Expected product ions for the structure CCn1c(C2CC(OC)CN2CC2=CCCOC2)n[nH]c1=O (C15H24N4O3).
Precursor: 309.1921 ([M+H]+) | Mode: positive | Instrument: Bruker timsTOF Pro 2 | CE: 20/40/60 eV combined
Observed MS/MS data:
big peaks (30-100%): 196.135
mid-size peaks (5-30%): 97.065 100.076 309.192
small peaks (0-5%): 68.050 164.108
CCS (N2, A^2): 172.8
